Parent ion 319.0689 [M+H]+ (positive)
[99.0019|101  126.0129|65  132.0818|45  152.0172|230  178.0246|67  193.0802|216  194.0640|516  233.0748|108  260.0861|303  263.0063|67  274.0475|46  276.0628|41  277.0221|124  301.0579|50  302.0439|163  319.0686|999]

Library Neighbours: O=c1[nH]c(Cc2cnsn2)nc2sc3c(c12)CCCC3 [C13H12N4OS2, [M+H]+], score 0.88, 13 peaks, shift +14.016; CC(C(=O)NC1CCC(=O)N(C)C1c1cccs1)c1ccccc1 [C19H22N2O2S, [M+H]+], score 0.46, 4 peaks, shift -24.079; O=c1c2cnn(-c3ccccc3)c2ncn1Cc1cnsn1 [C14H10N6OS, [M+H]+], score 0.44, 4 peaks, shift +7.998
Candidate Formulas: C14H14N4OS2 (+2.3 ppm), C11H7FN8O3 (-2.8 ppm), C19H11FN2S (-3.4 ppm), C9H16ClFN2O7 (-4.3 ppm), C8H17Cl2FN6S (+6.2 ppm); 83 CHNOPSFCl formulas within 10 ppm
Formula: C14H14N4OS2
Neutral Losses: H3N (ammonia) to 302.0439; H2O (water) to 301.0579
Rdbe: 10
Smiles: CC1CCc2c(sc3nc(Cc4cnsn4)[nH]c(=O)c23)C1
Instrument: Bruker timsTOF Pro 2
Collision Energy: 40 eV
Ccs: 171.4
